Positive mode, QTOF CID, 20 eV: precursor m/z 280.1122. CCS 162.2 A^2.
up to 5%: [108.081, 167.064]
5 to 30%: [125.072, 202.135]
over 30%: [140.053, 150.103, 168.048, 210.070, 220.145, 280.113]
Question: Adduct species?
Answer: [M+H]+
Question: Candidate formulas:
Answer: C13H17N3O2S (+2.8 ppm), C12H19ClFNO3 (+4.2 ppm), C8H18ClN7S (+5.8 ppm), C15H15F2NO2 (-7.7 ppm), C6H17F3N5O2P (-8.1 ppm); 24 CHNOPSFCl formulas within 10 ppm
Question: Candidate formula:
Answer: C13H17N3O2S
Question: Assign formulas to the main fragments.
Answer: 210.070 C9H12N3OS+; 168.048 C8H10NOS+; 140.053 C7H10NS+; 125.072 C6H9N2O+
Question: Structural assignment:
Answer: CC(C)c1nc(Cn2c3c(sc2=O)CCCC3)no1
